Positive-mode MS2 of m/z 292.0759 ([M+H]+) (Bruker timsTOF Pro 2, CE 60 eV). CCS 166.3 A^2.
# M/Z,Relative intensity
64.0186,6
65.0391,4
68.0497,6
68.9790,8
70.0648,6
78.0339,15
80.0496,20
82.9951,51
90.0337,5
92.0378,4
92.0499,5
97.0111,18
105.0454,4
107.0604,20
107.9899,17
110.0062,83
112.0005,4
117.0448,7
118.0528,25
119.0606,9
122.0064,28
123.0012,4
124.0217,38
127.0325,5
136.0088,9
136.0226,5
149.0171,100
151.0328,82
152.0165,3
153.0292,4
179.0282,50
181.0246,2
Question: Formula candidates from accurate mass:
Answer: C13H13N3O3S (+3.0 ppm), C11H15F2N3S2 (+3.7 ppm), C8H19FNO5PS (-6.6 ppm), C7H16Cl2FN5O2 (+7.3 ppm), C13H16ClF2NS (+9.0 ppm); 49 CHNOPSFCl formulas within 10 ppm
Question: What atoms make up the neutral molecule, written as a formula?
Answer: C13H13N3O3S
Question: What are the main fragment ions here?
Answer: 179.0282 C8H7N2OS+, 151.0328 C7H7N2S+, 149.0171 C7H5N2S+, 80.0496 C5H6N+, 78.0339 C5H4N+
Question: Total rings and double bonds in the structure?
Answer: 9
Question: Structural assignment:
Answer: Cc1nsc2ncc(C(=O)N3CCC(C(=O)O)C3)cc12
